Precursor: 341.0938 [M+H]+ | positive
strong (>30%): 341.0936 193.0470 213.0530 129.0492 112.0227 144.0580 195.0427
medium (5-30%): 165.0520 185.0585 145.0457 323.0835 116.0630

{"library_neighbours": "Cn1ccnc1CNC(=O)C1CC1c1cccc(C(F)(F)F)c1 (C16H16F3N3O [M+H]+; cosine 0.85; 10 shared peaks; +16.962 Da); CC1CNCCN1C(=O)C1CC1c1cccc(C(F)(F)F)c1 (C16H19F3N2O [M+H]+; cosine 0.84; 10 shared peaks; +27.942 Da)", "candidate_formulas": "C16H15F3N2OS (+2.4 ppm), C8H19F2N2O8P (+5.3 ppm), C10H18ClFN6O2S (-5.7 ppm), C8H12ClF3N10 (-6.4 ppm), C9H16F4N2O7 (-8.4 ppm); 99 CHNOPSFCl formulas within 10 ppm", "formula": "C16H15F3N2OS", "fragments": "213.0530 C11H8F3O+; 195.0427 C11H6F3+; 193.0470 C11H7F2O+; 185.0585 C10H8F3+; 144.0580 C10H8O+", "groups": "amide, benzene ring, thiazole, trifluoromethyl", "smiles": "O=C(NCCc1cscn1)C1CC1c1cccc(C(F)(F)F)c1", "name": "N-[2-(1,3-thiazol-4-yl)ethyl]-2-[3-(trifluoromethyl)phenyl]cyclopropane-1-carboxamide", "instrument": "Bruker timsTOF Pro 2", "collision_energy": "stepped 20/40/60 eV", "ccs": "183.9"}
